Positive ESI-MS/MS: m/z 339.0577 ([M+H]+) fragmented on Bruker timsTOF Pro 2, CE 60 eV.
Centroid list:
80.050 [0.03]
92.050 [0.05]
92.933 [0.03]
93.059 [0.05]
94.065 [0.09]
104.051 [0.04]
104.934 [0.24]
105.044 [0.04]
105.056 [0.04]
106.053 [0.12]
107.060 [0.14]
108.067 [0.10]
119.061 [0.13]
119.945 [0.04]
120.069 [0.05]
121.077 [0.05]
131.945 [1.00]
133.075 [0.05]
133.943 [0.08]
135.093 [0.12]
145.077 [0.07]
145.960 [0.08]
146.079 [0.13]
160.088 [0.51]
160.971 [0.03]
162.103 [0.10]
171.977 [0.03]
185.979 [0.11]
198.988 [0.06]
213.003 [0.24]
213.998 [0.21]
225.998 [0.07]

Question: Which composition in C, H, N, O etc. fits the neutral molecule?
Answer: C12H15BrN6O
Question: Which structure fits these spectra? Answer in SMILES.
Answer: Cc1nc(C)c(Br)c(N2CC(n3cc(CO)nn3)C2)n1
